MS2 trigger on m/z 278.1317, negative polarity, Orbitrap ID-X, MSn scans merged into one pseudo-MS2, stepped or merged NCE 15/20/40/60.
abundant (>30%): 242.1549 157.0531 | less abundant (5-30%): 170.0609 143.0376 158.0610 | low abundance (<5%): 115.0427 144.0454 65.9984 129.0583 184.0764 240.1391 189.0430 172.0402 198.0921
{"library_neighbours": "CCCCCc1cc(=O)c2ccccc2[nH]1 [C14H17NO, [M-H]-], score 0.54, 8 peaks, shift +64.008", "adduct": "[M+Cl]-", "neutral_mass": "243.1623", "candidate_formulas": "C16H21NO (-0.1 ppm), C6H19F2N7O (+1.6 ppm), C13H22FNO2 (-4.8 ppm)", "formula": "C16H21NO", "class": "Quinolines and derivatives", "smiles": "O=c1cc(CCCCCCC)[nH]c2ccccc12", "name": "2-heptylquinolin-4(1H)-one"}
